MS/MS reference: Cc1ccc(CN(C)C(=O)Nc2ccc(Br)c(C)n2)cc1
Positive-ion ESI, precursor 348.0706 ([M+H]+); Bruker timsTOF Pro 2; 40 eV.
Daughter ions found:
strong (>30%): 105.0707 [C8H9+]
medium (5-30%): 77.0394 [C6H5+] 79.0551 [C6H7+] 212.9663 [C7H6BrN2O+]
weak (<5%): 103.0548 [C8H7+] 169.9603 [C6H5BrN+]
Ion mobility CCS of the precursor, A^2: 173.3
